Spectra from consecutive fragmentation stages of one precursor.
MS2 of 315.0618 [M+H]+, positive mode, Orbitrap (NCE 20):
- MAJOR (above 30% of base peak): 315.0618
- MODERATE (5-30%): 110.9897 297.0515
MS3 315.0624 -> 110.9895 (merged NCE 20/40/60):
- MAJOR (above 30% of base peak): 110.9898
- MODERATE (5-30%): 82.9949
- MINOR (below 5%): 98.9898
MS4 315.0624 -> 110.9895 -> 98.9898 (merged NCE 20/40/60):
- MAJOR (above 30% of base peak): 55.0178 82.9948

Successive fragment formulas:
C16H15N2OS2+ -(C11H12N2S)-> C5H3OS+ -(C)-> C4H3OS+
What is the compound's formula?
C16H14N2OS2
Propose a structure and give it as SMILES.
Cc1ccc(C)c(-c2csc(NC(=O)c3cccs3)n2)c1
